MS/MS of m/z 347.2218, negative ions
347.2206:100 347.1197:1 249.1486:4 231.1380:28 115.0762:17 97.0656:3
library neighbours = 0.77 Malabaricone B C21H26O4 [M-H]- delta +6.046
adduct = [M-H]-
candidate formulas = C14H29FN6O3 (+1.6 ppm), C19H34F2OS (-2.2 ppm), C21H32O4 (-2.8 ppm); 9 CHNOPSFCl formulas within 5 ppm
formula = C21H32O4
fragments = 249.1486 C15H21O3-, 231.1380 C15H19O2-, 115.0762 C6H11O2-
class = Sesquiterpenoids
smiles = CC(CC)CC(=O)OC1CC(C(=C)C(=O)O)CC2C(=C)CCCC12C
instrument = Orbitrap ID-X
collision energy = 20% (normalized)
